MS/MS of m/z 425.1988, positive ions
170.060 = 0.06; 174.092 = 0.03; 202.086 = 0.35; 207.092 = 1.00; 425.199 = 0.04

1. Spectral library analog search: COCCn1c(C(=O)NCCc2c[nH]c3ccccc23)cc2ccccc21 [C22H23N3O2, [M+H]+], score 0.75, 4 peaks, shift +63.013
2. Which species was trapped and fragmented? [M+H]+
3. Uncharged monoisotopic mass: 424.1899
4. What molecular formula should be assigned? C26H24N4O2
5. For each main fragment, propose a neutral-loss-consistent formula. 207.092 C14H11N2+, 202.086 C12H12NO2+, 170.060 C11H8NO+
6. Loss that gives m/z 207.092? C12H14N2O2
7. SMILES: COCCn1c(C(=O)NC(c2ccccc2)c2nc3ccccc3[nH]2)cc2ccccc21
8. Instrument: Orbitrap ID-X
9. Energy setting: 30% (normalized)
